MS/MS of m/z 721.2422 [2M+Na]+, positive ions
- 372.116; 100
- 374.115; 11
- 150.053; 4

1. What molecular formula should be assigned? C17H20FN3O2S
2. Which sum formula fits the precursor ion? C34H40F2N6NaO4S2+
3. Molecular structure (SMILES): C(=O)(CCC(=O)NCC)Nc1nc(C)c(Cc2ccc(F)cc2)s1
4. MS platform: Bruker timsTOF Pro 2
5. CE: 40 eV
6. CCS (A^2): 247.4
